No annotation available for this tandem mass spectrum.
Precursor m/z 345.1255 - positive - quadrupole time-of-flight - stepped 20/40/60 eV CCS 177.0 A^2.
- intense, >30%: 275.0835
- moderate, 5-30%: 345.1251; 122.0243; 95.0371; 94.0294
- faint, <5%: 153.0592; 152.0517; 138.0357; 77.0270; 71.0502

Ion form [M+H]+; neutral M computed as 345.1255 - 1.0073 = 344.1182.
Mass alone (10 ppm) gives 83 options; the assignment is C18H17FN2O4, error +2.9 ppm, RDBE 11.
Candidate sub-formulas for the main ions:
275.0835 C14H12FN2O3+, loss of C4H6O
153.0592 C8H8FNO+, loss of C10H10NO3
95.0371 C5H5NO+, loss of C13H13FNO3
ID: O=C(c1ccnc(OC2CCOC2)c1)N1CCOc2ccc(F)cc21  FORMULA: C18H17FN2O4
